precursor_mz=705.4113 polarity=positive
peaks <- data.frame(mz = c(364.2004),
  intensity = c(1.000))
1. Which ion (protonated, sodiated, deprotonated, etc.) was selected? [2M+Na]+
2. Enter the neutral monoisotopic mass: 341.2103
3. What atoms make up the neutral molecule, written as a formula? C20H27N3O2
4. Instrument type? Bruker timsTOF Pro 2
5. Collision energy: 40 eV
6. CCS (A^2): 247.6
